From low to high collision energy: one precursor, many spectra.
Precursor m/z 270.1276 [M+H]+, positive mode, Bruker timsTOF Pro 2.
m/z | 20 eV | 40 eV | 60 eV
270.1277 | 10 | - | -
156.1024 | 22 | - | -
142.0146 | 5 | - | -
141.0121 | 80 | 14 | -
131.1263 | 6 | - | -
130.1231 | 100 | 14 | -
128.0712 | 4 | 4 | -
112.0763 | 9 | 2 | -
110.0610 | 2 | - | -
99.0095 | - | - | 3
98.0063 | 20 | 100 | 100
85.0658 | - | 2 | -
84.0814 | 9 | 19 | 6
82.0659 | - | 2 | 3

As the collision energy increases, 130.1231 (C7H16NO+) gives way to 98.0063 (C4H4NS+) as the dominant ion.
fragments	156.1024 C8H14NO2+; 141.0121 C5H5N2OS+; 130.1231 C7H16NO+; 98.0063 C4H4NS+; 84.0814 C5H10N+
formula	C12H19N3O2S
smiles	c1cnc(CNC(=O)N2CCC(COCC)C2)s1
